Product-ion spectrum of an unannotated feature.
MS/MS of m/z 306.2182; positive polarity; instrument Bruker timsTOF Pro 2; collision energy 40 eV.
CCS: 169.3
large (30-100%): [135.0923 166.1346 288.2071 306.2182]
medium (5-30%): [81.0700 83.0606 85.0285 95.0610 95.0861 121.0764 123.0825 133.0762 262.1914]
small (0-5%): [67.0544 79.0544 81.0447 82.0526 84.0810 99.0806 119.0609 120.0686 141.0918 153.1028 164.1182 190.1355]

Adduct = [M+H]+
Formula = C17H27N3O2
Smiles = CC1CCC(CCC(=O)N(C)CC2CCc3nccn3C2)O1
